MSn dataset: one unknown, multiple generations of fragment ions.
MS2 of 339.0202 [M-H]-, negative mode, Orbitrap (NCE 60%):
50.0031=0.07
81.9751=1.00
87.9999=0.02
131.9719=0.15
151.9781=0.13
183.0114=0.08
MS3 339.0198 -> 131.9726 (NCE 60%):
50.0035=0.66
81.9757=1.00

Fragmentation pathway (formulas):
C10H10F3N4O2S2- -(C6H10FN3O2S)-> C4F2NS-
formula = C10H11F3N4O2S2
smiles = Cc1cnn(C)c1S(=O)(=O)NCc1nc(C(F)(F)F)cs1
